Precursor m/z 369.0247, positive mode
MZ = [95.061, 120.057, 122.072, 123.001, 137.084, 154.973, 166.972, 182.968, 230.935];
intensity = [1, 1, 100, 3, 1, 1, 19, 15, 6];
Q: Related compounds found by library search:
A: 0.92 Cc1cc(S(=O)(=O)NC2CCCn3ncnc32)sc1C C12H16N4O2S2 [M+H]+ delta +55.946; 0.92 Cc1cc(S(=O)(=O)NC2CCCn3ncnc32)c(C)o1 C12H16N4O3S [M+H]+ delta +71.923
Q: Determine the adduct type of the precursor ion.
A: [M+H]+
Q: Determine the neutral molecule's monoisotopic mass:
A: 368.0168
Q: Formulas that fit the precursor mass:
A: C14H13ClN4O2S2 (+1.6 ppm), C18H10FN2O2PS (-2.8 ppm), C16H5FN4O6 (-5.1 ppm), C10H19Cl2O8P (-5.5 ppm), C13H2F2N10S (+5.9 ppm); 187 CHNOPSFCl formulas within 10 ppm
Q: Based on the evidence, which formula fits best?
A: C14H13ClN4O2S2
Q: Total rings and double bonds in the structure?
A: 10
Q: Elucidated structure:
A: O=S(=O)(NC1CCCn2ncnc21)c1csc2ccc(Cl)cc12
Q: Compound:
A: 5-chloro-N-{5H,6H,7H,8H-[1,2,4]triazolo[1,5-a]pyridin-8-yl}-1-benzothiophene-3-sulfonamide
Q: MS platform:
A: Bruker timsTOF Pro 2
Q: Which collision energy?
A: 40 eV
Q: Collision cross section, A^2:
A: 180.2
